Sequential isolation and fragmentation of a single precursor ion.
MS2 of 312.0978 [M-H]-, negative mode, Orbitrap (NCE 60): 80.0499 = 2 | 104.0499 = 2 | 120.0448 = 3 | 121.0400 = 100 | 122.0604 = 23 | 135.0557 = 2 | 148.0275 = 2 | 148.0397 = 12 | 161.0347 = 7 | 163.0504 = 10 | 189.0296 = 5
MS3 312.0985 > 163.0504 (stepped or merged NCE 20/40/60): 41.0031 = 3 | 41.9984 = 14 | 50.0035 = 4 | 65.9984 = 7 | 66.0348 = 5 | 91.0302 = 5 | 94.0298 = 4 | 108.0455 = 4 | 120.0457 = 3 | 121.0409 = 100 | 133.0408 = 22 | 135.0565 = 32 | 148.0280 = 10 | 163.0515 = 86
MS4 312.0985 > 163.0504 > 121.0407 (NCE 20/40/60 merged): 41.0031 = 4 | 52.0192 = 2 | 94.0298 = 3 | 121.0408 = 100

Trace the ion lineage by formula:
C16H14N3O4- -(C8H7NO2)-> C8H7N2O2- -(C2H2O)-> C6H5N2O-
Formula: C16H15N3O4
Smiles: Cc1cc(C)c(C(=O)Nc2ccc3c(c2)NC(=O)CO3)c(=O)[nH]1
